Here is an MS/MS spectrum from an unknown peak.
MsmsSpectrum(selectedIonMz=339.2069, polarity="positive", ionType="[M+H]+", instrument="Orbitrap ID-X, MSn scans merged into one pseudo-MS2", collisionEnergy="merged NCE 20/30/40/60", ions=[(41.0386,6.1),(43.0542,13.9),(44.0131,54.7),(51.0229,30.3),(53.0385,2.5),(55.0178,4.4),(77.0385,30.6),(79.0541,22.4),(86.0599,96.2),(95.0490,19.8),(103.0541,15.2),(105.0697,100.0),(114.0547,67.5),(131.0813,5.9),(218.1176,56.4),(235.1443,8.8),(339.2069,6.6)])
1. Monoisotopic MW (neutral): 338.1994
2. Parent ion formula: C21H27N2O2+
3. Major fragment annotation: 218.1176 C13H16NO2+, 114.0547 C5H8NO2+, 105.0697 C8H9+, 86.0599 C4H8NO+, 79.0541 C6H7+, 77.0385 C6H5+, 51.0229 C4H3+, 44.0131 CH2NO+
4. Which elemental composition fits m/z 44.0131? CH2NO+
5. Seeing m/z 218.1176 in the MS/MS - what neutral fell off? C8H11N
6. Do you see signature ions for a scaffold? 77.0385 = phenyl
7. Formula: C21H26N2O2
8. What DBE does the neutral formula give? 10
9. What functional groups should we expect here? amide; benzene ring
10. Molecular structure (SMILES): CC(NC(=O)CCCC(=O)NC(C)c1ccccc1)c1ccccc1
